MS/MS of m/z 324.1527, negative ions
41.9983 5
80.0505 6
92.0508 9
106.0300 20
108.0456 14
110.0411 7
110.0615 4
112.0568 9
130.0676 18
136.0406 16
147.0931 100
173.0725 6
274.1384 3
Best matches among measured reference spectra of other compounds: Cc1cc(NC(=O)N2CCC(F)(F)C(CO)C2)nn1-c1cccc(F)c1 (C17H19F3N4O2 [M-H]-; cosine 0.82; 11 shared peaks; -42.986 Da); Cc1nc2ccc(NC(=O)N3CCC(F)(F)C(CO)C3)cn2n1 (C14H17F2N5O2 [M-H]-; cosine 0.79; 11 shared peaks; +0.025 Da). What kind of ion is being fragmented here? [M-H]-. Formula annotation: C16H21F2N3O2. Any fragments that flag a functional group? 41.9983 = cyanate. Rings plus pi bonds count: 7. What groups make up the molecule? alcohol; urea; pyridine; piperidine. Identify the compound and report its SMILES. O=C(Nc1cnc2c(c1)CCCC2)N1CCC(F)(F)C(CO)C1. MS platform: Orbitrap ID-X. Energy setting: NCE 45%.
